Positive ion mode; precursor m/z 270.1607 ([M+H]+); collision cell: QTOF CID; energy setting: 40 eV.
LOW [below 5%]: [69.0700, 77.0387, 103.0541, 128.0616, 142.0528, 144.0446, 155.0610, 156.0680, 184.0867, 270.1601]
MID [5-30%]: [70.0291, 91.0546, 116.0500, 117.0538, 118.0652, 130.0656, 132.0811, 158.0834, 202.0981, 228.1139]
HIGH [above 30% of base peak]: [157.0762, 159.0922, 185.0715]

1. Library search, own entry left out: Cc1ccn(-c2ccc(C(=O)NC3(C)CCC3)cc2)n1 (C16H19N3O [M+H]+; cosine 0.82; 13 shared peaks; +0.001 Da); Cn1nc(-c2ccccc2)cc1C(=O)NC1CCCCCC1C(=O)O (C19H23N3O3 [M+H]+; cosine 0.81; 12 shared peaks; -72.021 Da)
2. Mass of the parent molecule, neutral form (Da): 269.1528
3. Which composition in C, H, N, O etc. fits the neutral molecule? C16H19N3O
4. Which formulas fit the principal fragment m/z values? 228.1139 C13H14N3O+; 185.0715 C11H9N2O+; 159.0922 C10H11N2+; 158.0834 C10H10N2+; 157.0762 C10H9N2+; 130.0656 C9H8N+; 118.0652 C8H8N+; 116.0500 C8H6N+
5. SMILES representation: Cc1ccn(-c2ccc(C(=O)NC3CC(C)C3)cc2)n1
